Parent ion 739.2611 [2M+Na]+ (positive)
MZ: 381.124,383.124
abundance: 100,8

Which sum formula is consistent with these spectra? C19H22N2O3S. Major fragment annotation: 381.124 C19H22N2NaO3S+. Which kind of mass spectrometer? Bruker timsTOF Pro 2. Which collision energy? 40 eV. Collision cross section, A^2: 282.6.
